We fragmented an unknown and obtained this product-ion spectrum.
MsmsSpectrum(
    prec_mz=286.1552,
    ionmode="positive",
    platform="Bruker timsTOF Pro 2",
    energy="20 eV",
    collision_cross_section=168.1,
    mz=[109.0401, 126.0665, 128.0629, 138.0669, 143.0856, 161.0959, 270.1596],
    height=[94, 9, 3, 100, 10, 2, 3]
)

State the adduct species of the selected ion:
[M+H]+
Formula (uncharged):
C16H19N3O2
Give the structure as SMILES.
Cc1cc(C(=O)NCC2CCOC2c2ccccc2)[nH]n1
